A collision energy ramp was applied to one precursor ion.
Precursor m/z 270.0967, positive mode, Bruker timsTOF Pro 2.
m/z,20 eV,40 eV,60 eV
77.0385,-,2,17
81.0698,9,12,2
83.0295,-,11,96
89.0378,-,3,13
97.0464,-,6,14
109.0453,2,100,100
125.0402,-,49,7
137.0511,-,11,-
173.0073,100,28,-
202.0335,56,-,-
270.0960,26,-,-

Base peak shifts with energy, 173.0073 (C7H6FO2S+) first, then 109.0453 (C7H6F+) at the top of the ramp.
Adduct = [M+H-H2O]+
Fragments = 202.0335 C8H9FNO2S+, 173.0073 C7H6FO2S+, 137.0511 C4H11NO2S+, 109.0453 C7H6F+, 97.0464 C6H6F+, 89.0378 C7H5+, 81.0698 C6H9+, 77.0385 C6H5+
Formula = C13H18FNO3S
Smiles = Cc1ccc(S(=O)(=O)NCCC2CCCO2)c(F)c1
